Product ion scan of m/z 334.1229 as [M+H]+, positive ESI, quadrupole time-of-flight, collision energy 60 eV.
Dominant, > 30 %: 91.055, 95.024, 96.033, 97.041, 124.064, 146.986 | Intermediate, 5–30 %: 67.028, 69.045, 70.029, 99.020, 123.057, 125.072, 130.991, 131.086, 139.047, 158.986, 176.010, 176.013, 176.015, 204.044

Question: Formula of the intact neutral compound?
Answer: C16H19N3O3S
Question: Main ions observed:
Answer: 124.064 C6H8N2O+, 97.041 C4H5N2O+, 96.033 C4H4N2O+, 95.024 C4H3N2O+, 91.055 C7H7+
Question: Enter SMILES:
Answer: C1COc2c(S(=O)(=O)NC3CCCc4ccccc43)cnn2C1
